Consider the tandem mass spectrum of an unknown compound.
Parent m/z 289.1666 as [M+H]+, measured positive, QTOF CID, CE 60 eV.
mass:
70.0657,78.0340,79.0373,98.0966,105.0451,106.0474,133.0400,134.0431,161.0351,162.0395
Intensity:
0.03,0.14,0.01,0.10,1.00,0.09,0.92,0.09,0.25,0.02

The [M+H]+ assignment implies a neutral mass of 289.1666 - 1.0073 = 288.1593 Da.
The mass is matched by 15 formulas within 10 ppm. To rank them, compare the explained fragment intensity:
C15H20N4O2 +2.4 ppm, 96%
C8H20N10S 0.0 ppm, 57%
C8H17FN10O +7.8 ppm, 57%
C10H21ClN8 +5.4 ppm, 54%
In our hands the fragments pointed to C15H20N4O2: +2.4 ppm, RDBE 8.
Given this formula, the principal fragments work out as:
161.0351 C8H5N2O2+, loss of C7H16N2
133.0400 C7H5N2O+, loss of C8H16N2O
105.0451 C6H5N2+, loss of C9H16N2O2
98.0966 C6H12N+, loss of C9H9N3O2
78.0340 C5H4N+, loss of C10H17N3O2
Match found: C15H20N4O2 / CN1CCC(N(C)C(=O)c2ccc3[nH]c(=O)[nH]c3c2)CC1
